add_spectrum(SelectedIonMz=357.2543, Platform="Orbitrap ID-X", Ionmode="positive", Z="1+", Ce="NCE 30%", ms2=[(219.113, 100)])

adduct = [M]+
formula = C22H33N2O2+
fragments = 219.113 C12H15N2O2+
smiles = CCc1n(CC(=O)OC2CC(C)CCC2C(C)C)c2ccccc2[n+]1C
